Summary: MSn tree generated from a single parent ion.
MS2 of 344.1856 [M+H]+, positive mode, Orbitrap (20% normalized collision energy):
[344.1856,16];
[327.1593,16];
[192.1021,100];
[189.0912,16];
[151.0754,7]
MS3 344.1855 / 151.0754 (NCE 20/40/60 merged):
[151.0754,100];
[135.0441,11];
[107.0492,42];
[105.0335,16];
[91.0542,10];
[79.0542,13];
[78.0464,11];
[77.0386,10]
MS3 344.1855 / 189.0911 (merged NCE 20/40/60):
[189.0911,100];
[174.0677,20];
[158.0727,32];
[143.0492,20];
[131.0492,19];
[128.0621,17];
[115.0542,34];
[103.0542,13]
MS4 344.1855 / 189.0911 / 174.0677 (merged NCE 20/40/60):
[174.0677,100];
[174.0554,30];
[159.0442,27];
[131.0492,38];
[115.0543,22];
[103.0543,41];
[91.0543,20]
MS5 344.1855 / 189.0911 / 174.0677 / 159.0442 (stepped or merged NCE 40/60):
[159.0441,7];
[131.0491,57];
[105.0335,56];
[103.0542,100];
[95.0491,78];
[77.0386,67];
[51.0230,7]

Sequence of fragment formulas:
C20H26NO4+, minus C11H15NO2 gives C9H11O2+
C20H26NO4+, minus C8H13NO2 gives C12H13O2+, minus CH3 gives C11H10O2+, minus CH3 gives C10H7O2+
1. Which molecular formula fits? C20H25NO4
2. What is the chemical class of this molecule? Benzylisoquinolines
3. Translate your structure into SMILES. COc1ccc(CC2NCCc3cc(OC)c(OC)cc32)cc1OC
4. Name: Tetrahydropapaverine
